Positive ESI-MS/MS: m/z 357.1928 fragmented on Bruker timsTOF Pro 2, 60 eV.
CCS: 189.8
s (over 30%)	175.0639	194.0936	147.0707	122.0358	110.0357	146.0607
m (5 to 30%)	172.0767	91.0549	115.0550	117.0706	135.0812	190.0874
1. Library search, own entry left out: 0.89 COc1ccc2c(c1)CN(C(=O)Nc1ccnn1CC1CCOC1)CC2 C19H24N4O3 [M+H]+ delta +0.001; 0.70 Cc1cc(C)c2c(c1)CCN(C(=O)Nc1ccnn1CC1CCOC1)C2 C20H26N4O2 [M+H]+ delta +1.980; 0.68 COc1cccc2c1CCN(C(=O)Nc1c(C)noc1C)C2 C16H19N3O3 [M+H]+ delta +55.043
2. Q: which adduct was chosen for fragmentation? [M+H]+
3. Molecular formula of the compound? C19H24N4O3
4. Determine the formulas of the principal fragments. 194.0936 C9H12N3O2+; 175.0639 C8H7N4O+; 172.0767 C11H10NO+; 147.0707 C9H9NO+; 146.0607 C9H8NO+; 122.0358 C5H4N3O+; 110.0357 C4H4N3O+; 91.0549 C7H7+
5. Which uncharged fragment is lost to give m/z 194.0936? C10H13NO
6. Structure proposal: COc1cccc2c1CCN(C(=O)Nc1ccnn1CC1CCOC1)C2
7. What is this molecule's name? 5-methoxy-N-{1-[(oxolan-3-yl)methyl]-1H-pyrazol-5-yl}-1,2,3,4-tetrahydroisoquinoline-2-carboxamide
